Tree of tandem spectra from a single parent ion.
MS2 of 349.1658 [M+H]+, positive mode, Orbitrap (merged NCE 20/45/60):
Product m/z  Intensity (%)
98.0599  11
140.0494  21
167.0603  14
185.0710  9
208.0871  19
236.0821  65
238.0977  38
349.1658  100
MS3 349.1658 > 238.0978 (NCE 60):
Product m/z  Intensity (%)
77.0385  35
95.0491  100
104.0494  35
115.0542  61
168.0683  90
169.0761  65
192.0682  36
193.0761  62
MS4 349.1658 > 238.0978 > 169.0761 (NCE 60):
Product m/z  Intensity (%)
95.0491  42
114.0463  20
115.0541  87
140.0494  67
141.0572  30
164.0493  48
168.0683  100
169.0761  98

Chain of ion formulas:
C20H21N4O2+ -(C6H9NO)-> C14H12N3O+
Formula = C20H20N4O2
Smiles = Cc1nn(-c2ccccc2)c2ncc(C(=O)N3CCOCC34CC4)cc12
